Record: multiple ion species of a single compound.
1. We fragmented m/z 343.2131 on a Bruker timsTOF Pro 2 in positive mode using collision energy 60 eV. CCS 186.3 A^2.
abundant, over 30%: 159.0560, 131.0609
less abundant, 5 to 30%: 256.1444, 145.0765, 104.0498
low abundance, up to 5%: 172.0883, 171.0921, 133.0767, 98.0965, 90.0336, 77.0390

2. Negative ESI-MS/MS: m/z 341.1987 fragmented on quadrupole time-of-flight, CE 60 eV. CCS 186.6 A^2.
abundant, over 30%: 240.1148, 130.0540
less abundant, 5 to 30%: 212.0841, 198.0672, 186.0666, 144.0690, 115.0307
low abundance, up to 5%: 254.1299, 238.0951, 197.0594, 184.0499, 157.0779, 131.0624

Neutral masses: 342.2058 from 343.2131 as [M+H]+, 342.2060 from 341.1987 as [M-H]-.
{"formula": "C19H26N4O2", "fragments": "from the [M+H]+ precursor, 256.1444 C15H18N3O+, 159.0560 C9H7N2O+, 131.0609 C8H7N2+, 104.0498 C7H6N+", "smiles": "C1CN(CC2CCCCN2C(=O)c2ccc3[nH]c(C)nc3c2)CCO1"}
